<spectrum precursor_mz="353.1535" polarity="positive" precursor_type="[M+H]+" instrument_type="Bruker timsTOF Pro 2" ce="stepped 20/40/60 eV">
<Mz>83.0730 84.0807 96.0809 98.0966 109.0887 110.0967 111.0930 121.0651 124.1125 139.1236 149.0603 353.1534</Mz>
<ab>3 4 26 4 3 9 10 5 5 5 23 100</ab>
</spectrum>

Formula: C17H24N2O4S
Rdbe: 7
Smiles: Cc1cc(C(=O)O)cc(S(=O)(=O)N2CCC(N3CCCC3)C2)c1C
